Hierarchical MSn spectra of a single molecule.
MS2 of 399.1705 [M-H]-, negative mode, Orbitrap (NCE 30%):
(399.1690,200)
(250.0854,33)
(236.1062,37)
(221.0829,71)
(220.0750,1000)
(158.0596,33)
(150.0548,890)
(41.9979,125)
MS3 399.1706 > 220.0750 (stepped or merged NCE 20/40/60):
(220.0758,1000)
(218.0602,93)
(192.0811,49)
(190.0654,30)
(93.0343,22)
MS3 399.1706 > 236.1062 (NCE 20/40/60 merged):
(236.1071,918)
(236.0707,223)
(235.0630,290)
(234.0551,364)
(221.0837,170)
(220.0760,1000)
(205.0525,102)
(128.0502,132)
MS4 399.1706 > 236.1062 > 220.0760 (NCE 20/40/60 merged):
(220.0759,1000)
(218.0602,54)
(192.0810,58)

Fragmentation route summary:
C25H23N2O3- -(C10H13NO2)-> C15H10NO-
Q: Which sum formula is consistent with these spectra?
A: C25H24N2O3
Q: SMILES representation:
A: COc1ccc(C(=O)NCC(c2ccc(OC)cc2)c2c[nH]c3ccccc23)cc1
Q: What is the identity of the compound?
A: N-[2-(1H-indol-3-yl)-2-(4-methoxyphenyl)ethyl]-4-methoxybenzamide
